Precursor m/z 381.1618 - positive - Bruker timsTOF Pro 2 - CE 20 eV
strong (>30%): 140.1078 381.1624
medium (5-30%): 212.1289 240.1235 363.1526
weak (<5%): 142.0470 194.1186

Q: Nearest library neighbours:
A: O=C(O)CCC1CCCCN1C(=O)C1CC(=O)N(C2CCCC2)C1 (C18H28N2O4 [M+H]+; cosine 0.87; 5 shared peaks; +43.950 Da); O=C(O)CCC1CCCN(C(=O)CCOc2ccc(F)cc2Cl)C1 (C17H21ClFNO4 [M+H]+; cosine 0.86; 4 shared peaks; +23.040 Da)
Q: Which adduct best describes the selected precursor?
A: [M+H]+
Q: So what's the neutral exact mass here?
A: 380.1548
Q: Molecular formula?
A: C19H22F2N2O4
Q: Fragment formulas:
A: 363.1526 C19H21F2N2O3+, 240.1235 C12H18NO4+, 140.1078 C8H14NO+
Q: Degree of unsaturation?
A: 9
Q: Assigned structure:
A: C1(=O)CC(C(=O)N2CCCC(CCC(=O)O)C2)CN1c1cc(F)cc(F)c1
